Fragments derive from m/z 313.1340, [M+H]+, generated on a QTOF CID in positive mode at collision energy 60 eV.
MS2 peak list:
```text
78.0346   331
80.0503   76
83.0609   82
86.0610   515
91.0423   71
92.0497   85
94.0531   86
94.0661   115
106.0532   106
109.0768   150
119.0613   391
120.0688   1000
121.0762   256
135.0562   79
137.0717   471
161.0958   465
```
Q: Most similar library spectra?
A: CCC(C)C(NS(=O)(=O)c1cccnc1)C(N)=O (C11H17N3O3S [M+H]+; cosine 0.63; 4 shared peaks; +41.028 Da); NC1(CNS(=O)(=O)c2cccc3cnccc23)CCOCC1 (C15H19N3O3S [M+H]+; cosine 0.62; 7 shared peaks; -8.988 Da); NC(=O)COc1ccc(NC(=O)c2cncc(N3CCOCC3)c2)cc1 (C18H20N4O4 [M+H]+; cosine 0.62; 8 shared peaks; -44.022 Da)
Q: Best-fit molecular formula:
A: C13H20N4O3S
Q: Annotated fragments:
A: 120.0688 C7H8N2+; 119.0613 C7H7N2+; 86.0610 C4H8NO+
Q: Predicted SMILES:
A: CC(=O)NCCNc1ccc(S(=O)(=O)N2CCCC2)cn1
